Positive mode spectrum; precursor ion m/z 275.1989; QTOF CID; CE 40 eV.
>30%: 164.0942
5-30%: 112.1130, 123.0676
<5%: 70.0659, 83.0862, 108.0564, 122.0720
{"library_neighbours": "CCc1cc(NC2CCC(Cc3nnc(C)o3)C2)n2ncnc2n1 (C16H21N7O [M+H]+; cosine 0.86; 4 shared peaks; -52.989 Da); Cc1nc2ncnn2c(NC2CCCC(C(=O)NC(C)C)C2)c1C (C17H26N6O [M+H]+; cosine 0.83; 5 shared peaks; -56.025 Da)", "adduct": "[M+H]+", "formula": "C14H22N6", "rdbe": "7", "smiles": "C1CC(C(C)Nc2cc(C)nc3nc(C)nn23)CCN1"}
